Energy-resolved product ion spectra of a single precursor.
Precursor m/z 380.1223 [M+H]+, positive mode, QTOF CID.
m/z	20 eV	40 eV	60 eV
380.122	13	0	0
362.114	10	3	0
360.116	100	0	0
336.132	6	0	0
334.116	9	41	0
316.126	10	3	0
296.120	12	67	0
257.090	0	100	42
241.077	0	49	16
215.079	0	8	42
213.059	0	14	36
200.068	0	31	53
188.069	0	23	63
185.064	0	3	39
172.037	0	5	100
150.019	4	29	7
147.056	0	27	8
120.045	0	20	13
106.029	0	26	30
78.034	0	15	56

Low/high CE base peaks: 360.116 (C18H16F2N3O3+) / 172.037 (C8H5F3N+).
Proposed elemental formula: C18H16F3N3O3
Assigned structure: O=C(O)c1ccc(C(=O)N2CCN(c3ccc(C(F)(F)F)cc3)CC2)cn1
